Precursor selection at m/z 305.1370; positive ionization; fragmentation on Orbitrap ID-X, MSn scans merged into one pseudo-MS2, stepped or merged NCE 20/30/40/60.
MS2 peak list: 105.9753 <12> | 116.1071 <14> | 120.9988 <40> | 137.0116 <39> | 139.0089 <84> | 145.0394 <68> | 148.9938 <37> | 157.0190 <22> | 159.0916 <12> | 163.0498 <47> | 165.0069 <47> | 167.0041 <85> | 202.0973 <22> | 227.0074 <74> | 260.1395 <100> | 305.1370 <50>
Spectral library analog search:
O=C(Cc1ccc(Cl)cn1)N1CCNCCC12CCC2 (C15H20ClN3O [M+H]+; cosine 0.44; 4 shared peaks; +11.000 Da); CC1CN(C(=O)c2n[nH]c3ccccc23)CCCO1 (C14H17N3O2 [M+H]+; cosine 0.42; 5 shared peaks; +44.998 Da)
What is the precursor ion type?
[M+Na]+
Based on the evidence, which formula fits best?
C16H18N4O
Give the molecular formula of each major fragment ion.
145.0394 C8H5N2O+
Any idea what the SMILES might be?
CN(C)c1cccc(C(=O)Nc2nccnc2C2CC2)c1
